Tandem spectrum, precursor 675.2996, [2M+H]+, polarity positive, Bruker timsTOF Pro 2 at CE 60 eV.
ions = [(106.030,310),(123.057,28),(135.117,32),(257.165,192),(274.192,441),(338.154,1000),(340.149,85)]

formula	C16H23N3O3S
smiles	NS(=O)(=O)c1cc(C(=O)N2CCC(CC3CCCC3)C2)ccn1
name	4-[3-(cyclopentylmethyl)pyrrolidine-1-carbonyl]pyridine-2-sulfonamide
